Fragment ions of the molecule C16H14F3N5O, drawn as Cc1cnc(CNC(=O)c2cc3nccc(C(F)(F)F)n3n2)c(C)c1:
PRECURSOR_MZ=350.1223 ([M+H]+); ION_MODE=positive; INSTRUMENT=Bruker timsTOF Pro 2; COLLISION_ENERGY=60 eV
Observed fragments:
ProductMz  Intensity (%)  assignment
77.039  78.7  C6H5+
91.054  32.8  C7H7+
93.070  46.3
103.055  9.0
114.015  10.9
120.081  100.0  C8H10N+
214.023  16.0  C8H3F3N3O+
Ion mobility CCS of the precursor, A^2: 180.1
